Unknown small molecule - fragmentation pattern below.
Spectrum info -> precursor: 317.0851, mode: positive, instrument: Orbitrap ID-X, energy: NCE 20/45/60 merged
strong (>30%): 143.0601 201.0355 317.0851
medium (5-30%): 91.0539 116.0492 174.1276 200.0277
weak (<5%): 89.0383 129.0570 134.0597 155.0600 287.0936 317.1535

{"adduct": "[M+H]+", "formula": "C18H12N4S", "smiles": "N#Cc1ccccc1CSc1nnc2ccc3ccccc3n12"}
